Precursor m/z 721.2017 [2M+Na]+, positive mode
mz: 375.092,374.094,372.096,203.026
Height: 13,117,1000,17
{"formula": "C17H17F2N3OS", "instrument": "Bruker timsTOF Pro 2", "collision_energy": "40 eV", "ccs": "254.7"}
